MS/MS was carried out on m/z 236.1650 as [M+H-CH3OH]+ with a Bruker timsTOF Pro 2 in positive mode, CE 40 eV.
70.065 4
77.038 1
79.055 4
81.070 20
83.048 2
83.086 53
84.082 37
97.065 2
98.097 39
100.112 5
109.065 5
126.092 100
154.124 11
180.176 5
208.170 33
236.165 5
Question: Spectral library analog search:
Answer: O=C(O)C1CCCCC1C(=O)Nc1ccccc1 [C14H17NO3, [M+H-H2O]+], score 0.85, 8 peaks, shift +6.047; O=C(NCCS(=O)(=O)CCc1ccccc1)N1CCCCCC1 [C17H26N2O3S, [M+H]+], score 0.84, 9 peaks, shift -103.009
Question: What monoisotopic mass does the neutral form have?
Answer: 267.1834
Question: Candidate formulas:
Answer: C8H25N7OS (-0.7 ppm), C15H25NO3 (+1.9 ppm), C13H27F2NS (+2.7 ppm), C9H26N5O2P (+5.7 ppm), C13H22FN5 (-7.4 ppm); 8 CHNOPSFCl formulas within 10 ppm
Question: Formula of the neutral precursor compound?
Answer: C15H25NO3
Question: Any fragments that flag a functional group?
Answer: 84.082 = tetrahydropyridinium (piperidine type)
Question: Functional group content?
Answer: ester; amide; methoxy; piperidine
Question: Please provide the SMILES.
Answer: COC(=O)C1CCCC(C(=O)N2CCCC(C)C2)C1
